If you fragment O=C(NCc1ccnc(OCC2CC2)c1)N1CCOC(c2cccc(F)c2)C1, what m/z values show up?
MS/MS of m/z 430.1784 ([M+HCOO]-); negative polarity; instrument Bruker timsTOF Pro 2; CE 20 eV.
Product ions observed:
137.0406  0.08
180.0828  0.37
203.0825  0.23
246.1246  0.04
384.1728  1.00
